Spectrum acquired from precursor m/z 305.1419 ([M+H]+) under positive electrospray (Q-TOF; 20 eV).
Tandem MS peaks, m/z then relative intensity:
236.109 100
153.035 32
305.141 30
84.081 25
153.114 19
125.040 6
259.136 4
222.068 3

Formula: C15H17FN4O2
Smiles: O=C(O)C(c1ccc(F)cc1)N1CCCC(n2cncn2)C1
Name: 2-(4-fluorophenyl)-2-[3-(1H-1,2,4-triazol-1-yl)piperidin-1-yl]acetic acid
